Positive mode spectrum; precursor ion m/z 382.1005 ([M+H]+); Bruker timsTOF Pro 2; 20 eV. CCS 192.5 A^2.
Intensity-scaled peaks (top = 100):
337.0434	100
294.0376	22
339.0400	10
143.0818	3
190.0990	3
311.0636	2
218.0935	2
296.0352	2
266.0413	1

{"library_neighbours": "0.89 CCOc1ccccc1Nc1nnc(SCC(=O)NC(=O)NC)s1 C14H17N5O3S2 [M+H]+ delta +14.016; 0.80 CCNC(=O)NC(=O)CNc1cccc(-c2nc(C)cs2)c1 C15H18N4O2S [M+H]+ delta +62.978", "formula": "C15H19N5O3S2", "neutral_losses": "C2H7N (dimethylamine or ethylamine) to 337.0434", "smiles": "CCNC(=O)NC(=O)C(C)Sc1nnc(Nc2ccccc2OC)s1"}
